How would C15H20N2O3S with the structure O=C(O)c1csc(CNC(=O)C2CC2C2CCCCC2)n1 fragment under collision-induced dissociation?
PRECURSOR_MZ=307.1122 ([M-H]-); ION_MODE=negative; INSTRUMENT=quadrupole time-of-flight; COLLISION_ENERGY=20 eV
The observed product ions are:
abundant [over 30%] at m/z 263.1210.
less abundant [5 to 30%] at m/z 113.0153, 113.0186.
low abundance [up to 5%] at m/z 307.1119.
